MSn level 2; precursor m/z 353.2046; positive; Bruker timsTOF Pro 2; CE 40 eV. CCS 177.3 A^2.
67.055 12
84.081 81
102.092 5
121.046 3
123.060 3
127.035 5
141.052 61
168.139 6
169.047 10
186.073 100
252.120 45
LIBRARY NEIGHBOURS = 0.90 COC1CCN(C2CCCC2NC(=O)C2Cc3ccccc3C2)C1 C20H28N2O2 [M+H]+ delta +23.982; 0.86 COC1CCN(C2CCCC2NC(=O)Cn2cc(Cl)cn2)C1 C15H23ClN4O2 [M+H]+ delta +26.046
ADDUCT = [M+H]+
FORMULA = C19H26F2N2O2
FRAGMENTS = 252.120 C14H16F2NO+; 186.073 C9H10F2NO+; 141.052 C8H7F2+; 84.081 C5H10N+; 67.055 C5H7+
RDBE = 7
SMILES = COC1CCN(C2CCCC2NC(=O)CCc2cc(F)ccc2F)C1
